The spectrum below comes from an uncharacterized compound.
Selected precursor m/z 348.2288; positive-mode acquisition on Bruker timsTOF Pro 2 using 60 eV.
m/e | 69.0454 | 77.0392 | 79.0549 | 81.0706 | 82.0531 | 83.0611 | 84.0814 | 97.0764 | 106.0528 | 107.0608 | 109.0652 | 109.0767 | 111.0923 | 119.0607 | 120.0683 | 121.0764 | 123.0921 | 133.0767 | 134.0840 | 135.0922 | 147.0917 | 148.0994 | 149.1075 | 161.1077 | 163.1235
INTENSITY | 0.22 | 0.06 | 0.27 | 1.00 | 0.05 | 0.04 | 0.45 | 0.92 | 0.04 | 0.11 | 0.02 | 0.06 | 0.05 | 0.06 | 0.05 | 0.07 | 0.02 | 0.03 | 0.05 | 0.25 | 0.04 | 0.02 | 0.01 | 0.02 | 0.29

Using [M+H]+, the arithmetic 348.2288 - 1.0073 gives 347.2215 Da for M.
Tolerance 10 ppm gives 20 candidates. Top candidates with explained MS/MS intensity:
C19H29N3O3 +1.8 ppm, 100%
C17H26FN7 -5.3 ppm, 99%
C15H25N9O +9.6 ppm, 100%
Fragment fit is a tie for C19H29N3O3 and C15H25N9O. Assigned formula C19H29N3O3 (+1.8 ppm, RDBE 7).
Annotated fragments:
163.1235 C10H15N2+, loss of C9H15NO3
97.0764 C5H9N2+, loss of C14H21NO3
84.0814 C5H10N+, loss of C14H20N2O3; tetrahydropyridinium (piperidine type)
81.0706 C6H9+, loss of C13H21N3O3
79.0549 C6H7+, loss of C13H23N3O3
Q: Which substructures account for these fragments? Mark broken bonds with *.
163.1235 *CCCCC(*)c1nccn1CC
97.0764 *c1nccn1CC
84.0814 *C1CCCCN1*
81.0706 *C1CCC(*)CC1
Result: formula C19H29N3O3, SMILES CCn1ccnc1C1CCCCN1C(=O)C1CCC(C(=O)OC)CC1
